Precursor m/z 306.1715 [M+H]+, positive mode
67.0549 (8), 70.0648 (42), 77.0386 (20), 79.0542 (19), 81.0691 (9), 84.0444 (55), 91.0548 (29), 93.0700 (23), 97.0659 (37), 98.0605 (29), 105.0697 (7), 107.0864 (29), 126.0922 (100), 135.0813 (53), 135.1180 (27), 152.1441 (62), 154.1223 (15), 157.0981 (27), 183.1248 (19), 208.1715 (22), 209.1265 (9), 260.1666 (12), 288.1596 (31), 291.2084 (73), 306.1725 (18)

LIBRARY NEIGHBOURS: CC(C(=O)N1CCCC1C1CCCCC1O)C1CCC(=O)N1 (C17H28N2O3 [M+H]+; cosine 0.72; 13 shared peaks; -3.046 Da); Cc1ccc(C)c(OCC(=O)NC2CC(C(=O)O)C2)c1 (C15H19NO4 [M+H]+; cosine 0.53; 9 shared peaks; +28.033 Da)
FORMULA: C17H23NO4
FRAGMENTS: 135.0813 C9H11O+, 126.0922 C7H12NO+, 97.0659 C6H9O+, 84.0444 C4H6NO+, 70.0648 C4H8N+
SMILES: CC(Oc1cccc(CO)c1)C(=O)N1CC2(CCCOC2)C1
INSTRUMENT: Bruker timsTOF Pro 2
COLLISION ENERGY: stepped 20/40/60 eV
CCS: 174.9
